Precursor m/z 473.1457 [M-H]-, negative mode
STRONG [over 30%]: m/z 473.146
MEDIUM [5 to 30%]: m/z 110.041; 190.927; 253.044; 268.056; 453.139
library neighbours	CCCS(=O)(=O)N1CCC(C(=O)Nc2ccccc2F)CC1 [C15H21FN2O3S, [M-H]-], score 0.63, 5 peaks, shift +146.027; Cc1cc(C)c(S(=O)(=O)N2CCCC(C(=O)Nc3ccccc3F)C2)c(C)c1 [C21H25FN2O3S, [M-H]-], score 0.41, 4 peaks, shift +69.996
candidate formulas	C16H32FN4O5PS2 (-1.3 ppm), C23H24F2N4O3S (-1.6 ppm), C18H27FN6O4S2 (+2.2 ppm), C19H36Cl2N2O3S2 (-3.1 ppm), C19H26F4O9 (+3.5 ppm); 174 CHNOPSFCl formulas within 5 ppm
formula	C23H24F2N4O3S
fragments	453.139 C23H22FN4O3S-, 268.056 C11H11FN3O2S-, 110.041 C6H5FN-
smiles	Cc1nn(-c2ccc(F)cc2)c(C)c1S(=O)(=O)N1CCC(C(=O)Nc2ccccc2F)CC1
instrument	Orbitrap ID-X
collision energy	NCE 20%
